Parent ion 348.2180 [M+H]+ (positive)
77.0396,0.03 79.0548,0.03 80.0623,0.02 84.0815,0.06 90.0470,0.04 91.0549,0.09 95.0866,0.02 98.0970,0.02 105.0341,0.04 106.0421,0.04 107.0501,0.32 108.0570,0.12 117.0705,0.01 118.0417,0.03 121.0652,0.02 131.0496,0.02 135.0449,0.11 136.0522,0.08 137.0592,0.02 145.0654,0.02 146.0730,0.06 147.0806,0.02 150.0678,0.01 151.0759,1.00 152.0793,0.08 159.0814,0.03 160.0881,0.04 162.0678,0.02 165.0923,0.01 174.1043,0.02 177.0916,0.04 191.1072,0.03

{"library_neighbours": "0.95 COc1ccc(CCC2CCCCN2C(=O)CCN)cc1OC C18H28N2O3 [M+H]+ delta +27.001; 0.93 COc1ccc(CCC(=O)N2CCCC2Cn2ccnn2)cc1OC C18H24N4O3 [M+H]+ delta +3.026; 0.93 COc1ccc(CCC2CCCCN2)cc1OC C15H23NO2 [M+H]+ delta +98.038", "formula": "C20H29NO4", "precursor_ion": "C20H30NO4+", "smiles": "COc1ccc(CCC2CCCCN2C(=O)C2CCOC2)cc1OC", "instrument": "Bruker timsTOF Pro 2", "collision_energy": "60 eV", "ccs": "177.8"}
